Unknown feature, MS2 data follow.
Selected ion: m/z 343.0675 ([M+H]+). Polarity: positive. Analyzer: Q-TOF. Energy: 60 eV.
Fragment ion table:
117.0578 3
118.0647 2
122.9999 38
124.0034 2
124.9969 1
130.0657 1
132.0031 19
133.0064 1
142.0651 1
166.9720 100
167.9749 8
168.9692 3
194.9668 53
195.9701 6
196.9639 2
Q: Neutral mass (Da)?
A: 342.0594
Q: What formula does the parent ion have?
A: C18H16ClN2OS+
Q: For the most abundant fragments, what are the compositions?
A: 194.9668 C9H4ClOS+, 166.9720 C8H4ClS+, 132.0031 C8H4S+
Q: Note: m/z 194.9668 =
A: C9H4ClOS+
Q: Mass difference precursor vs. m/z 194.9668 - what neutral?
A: C9H12N2
Q: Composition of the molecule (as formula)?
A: C18H15ClN2OS
Q: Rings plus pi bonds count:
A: 12
Q: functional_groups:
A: amide, benzene ring, pyridine, pyrrolidine, thiophene, aryl chloride
Q: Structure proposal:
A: O=C(c1sc2ccccc2c1Cl)N1CCC(c2ccccn2)C1
Q: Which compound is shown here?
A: 2-[1-(3-chloro-1-benzothiophene-2-carbonyl)pyrrolidin-3-yl]pyridine
